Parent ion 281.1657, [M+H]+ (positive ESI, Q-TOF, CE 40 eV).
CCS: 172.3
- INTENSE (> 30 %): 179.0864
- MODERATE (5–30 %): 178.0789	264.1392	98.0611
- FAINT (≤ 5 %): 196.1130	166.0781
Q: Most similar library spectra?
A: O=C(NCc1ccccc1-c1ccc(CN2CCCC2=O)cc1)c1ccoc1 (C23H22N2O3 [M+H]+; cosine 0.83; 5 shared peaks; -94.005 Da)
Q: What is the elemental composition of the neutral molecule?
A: C18H20N2O
Q: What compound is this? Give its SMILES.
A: NCCCC(=O)N1Cc2ccccc2-c2ccccc2C1
